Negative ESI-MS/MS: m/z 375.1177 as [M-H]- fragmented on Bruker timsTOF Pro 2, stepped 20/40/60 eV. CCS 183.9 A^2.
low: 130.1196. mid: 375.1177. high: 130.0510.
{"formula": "C16H19F3N2O5", "groups": "carboxylic acid; methoxy; urea; benzene ring; morpholine; trifluoromethyl", "smiles": "COCC(NC(=O)N1CCOC(C(=O)O)C1)c1cccc(C(F)(F)F)c1"}
